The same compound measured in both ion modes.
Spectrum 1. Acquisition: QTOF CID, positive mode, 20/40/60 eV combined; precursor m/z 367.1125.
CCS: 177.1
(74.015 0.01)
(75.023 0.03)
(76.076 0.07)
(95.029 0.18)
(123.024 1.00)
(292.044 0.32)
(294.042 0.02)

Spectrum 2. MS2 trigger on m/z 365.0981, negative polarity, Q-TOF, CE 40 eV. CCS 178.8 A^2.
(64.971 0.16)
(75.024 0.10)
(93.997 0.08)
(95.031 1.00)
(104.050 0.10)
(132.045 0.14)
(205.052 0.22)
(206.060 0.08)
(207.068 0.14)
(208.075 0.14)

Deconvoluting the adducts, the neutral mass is 366.1052 from 367.1125 as [M+H]+; 366.1054 from 365.0981 as [M-H]-.
{"formula": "C17H19FN2O4S", "fragments": "from the [M+H]+ precursor, 292.044 C14H11FNO3S+, 123.024 C7H4FO+, 95.029 C6H4F+, 76.076 C3H10NO+", "smiles": "CN(CCO)S(=O)(=O)c1ccccc1CNC(=O)c1ccccc1F"}
